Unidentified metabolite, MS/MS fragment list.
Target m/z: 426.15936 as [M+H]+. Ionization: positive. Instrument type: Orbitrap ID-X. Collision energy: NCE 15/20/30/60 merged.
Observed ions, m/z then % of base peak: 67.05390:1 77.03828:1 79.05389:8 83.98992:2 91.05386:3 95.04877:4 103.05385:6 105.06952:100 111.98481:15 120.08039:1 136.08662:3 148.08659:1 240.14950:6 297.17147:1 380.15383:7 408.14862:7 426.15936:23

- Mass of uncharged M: 425.1522
- PRECURSOR_FORMULA: C21H24N5O3S+
- MolecularFormula: C21H23N5O3S
- Sum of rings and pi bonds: 13
- Please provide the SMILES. O=C(c1cncs1)N1CCC(Cc2cn(CCc3ccccc3)nn2)(C(=O)O)CC1
